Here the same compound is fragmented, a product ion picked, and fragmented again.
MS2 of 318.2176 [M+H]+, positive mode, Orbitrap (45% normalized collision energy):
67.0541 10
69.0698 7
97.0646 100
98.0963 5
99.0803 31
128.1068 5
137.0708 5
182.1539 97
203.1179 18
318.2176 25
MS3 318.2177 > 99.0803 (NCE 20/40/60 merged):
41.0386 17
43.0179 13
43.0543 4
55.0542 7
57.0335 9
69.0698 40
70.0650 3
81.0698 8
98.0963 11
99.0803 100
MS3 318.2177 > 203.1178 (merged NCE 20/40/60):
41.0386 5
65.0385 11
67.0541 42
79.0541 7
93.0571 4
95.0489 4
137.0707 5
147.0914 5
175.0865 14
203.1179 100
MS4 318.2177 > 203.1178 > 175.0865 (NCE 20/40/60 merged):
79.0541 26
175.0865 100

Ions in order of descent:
C18H28N3O2+ -(C12H17N3O)-> C6H11O+
C18H28N3O2+ -(C6H13NO)-> C12H15N2O+ -(C2H4)-> C10H11N2O+
1. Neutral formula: C18H27N3O2
2. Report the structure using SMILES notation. O=c1ccc(C2CC2)nn1C1CCN(CC2CCOCC2)CC1
